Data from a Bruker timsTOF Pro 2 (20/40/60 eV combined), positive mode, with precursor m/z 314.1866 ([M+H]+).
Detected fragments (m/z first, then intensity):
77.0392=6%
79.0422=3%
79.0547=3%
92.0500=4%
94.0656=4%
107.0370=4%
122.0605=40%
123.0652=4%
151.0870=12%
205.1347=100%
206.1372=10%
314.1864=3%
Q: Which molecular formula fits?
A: C18H23N3O2
Q: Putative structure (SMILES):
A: COc1cccc(CN2CCC(Oc3ncccc3C)CC2)n1
